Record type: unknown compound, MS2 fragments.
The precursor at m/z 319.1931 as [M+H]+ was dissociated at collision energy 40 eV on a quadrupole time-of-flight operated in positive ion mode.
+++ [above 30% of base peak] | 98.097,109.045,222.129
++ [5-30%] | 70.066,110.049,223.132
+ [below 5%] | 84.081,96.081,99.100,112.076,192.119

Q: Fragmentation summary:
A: 222.129 C13H17FNO+; 192.119 C12H15FN+; 112.076 C6H10NO+; 109.045 C7H6F+; 98.097 C6H12N+; 96.081 C6H10N+; 70.066 C4H8N+
Q: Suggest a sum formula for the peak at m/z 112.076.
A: C6H10NO+
Q: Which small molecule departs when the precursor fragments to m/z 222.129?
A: C4H7N3
Q: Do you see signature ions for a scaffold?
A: 109.045 = fluorobenzyl
Q: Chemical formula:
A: C17H23FN4O
Q: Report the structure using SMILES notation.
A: Cc1nnc(CN2CCCC(OCc3ccccc3F)C2)n1C
Q: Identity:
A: (3S)-1-[(4,5-dimethyl-4H-1,2,4-triazol-3-yl)methyl]-3-[(2-fluorophenyl)methoxy]piperidine
